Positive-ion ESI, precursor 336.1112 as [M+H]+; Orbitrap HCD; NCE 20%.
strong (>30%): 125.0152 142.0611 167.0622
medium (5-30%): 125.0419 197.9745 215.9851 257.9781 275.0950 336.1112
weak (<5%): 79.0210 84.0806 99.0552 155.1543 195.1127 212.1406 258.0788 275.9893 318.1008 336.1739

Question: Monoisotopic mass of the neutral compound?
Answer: 335.1037
Question: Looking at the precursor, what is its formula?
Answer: C16H19ClN3O3+
Question: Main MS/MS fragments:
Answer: 318.1008 C16H17ClN3O2+; 167.0622 C10H12Cl+; 142.0611 C5H8N3O2+; 125.0152 C7H6Cl+; 99.0552 C4H7N2O+
Question: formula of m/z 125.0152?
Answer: C7H6Cl+
Question: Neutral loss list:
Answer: H2O (water) to 318.1008
Question: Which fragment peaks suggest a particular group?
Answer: 125.0152 = chlorobenzyl
Question: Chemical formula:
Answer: C16H18ClN3O3
Question: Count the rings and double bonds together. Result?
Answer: 9
Question: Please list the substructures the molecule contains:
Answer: amide, benzene ring, pyrimidine, aryl chloride
Question: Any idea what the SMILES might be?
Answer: c1cc(C(CCC)C(=O)NCc2cc(=O)[nH]c(=O)[nH]2)ccc1Cl
